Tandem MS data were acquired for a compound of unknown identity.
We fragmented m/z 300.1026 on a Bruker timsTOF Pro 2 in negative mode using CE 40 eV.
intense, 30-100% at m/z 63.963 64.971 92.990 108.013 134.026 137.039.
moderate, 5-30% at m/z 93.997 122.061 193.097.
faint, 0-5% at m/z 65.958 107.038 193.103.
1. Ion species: [M-H]-
2. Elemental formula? C12H19N3O4S
3. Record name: 2-[(dimethylsulfamoyl)(methyl)amino]-N-(3-methoxyphenyl)acetamide
4. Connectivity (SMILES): CN(CC(=O)Nc1cccc(OC)c1)S(=O)(=O)N(C)C
